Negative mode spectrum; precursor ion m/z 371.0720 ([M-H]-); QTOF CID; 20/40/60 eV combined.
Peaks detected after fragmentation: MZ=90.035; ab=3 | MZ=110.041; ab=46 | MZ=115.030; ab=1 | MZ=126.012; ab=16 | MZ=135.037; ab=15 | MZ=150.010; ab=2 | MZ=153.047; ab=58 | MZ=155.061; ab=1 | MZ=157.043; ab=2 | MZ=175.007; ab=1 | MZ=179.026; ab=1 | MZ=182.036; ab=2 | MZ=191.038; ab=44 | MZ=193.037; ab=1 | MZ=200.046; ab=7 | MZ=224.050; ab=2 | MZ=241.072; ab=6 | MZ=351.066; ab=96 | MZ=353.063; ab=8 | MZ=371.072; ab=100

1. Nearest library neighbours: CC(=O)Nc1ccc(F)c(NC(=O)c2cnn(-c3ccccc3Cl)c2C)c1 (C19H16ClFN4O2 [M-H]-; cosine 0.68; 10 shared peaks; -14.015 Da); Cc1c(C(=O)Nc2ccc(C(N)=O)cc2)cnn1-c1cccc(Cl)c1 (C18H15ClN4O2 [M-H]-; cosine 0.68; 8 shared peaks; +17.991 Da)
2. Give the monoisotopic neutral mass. 372.0789
3. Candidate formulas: C18H14ClFN4O2 (+0.9 ppm), C14H12F4N6S (+3.4 ppm), C14H18FN4O3PS (-7.7 ppm); 163 CHNOPSFCl formulas within 10 ppm
4. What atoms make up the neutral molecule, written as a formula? C18H14ClFN4O2
5. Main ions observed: 351.066 C18H12ClN4O2-, 191.038 C10H8ClN2-, 110.041 C6H5FN-
6. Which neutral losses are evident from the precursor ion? FH (hydrogen fluoride) to 351.066
7. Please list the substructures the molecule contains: amide; benzene ring; pyrazole; aryl fluoride; aryl chloride
8. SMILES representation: Cc1c(C(=O)Nc2ccc(C(N)=O)cc2F)cnn1-c1cccc(Cl)c1
9. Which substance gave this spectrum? N-(4-carbamoyl-2-fluorophenyl)-1-(3-chlorophenyl)-5-methyl-1H-pyrazole-4-carboxamide
